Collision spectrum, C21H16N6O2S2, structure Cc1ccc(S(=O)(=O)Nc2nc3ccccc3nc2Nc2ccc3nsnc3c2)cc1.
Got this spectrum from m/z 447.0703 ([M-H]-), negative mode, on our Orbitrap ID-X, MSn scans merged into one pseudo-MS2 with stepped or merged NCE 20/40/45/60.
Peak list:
57.9755 9
63.9622 8
91.0552 5
150.0130 11
155.0170 12
231.0545 5
232.0622 4
258.0649 7
259.0728 10
264.0340 20
290.0369 4
291.0449 100
356.0961 3
447.0689 87
